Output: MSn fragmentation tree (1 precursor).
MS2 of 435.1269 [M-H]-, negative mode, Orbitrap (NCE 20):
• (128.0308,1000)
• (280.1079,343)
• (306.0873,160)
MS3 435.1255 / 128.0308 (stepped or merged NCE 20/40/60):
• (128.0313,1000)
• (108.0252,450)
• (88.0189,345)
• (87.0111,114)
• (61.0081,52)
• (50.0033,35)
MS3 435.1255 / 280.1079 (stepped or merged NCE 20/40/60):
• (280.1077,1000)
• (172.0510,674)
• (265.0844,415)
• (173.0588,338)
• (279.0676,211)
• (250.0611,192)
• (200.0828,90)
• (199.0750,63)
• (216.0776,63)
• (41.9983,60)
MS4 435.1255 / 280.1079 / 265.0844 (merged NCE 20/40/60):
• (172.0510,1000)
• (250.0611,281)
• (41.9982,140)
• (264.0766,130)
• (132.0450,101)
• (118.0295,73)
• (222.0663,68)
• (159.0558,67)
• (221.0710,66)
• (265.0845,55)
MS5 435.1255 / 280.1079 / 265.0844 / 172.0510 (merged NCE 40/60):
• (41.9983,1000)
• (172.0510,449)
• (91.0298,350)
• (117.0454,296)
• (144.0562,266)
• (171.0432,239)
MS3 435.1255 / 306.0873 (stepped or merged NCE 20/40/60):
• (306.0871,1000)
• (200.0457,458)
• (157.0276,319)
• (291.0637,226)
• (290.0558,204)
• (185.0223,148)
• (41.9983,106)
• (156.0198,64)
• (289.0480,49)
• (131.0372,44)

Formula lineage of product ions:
C23H17F2N4O3-, minus C17H13N3O3 gives C6H4F2N-
C23H17F2N4O3-, minus C7H3F2NO gives C16H14N3O2-, minus CH3 gives C15H11N3O2-, minus C6H5O gives C9H6N3O-
C23H17F2N4O3-, minus C6H5F2N gives C17H12N3O3-
1. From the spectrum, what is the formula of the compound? C23H18F2N4O3
2. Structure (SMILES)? COc1ccc(-n2c(C)nc3ccc(NC(=O)Nc4cc(F)ccc4F)cc3c2=O)cc1
